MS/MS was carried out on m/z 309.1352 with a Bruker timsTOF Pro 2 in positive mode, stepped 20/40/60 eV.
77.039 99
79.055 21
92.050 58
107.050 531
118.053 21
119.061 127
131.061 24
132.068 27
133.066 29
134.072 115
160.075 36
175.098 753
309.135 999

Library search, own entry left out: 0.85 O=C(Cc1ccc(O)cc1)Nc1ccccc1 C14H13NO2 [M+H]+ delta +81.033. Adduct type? [M+H]+. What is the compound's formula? C17H16N4O2. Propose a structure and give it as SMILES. Cn1cnc(-c2cccc(NC(=O)Cc3ccc(O)cc3)c2)n1.
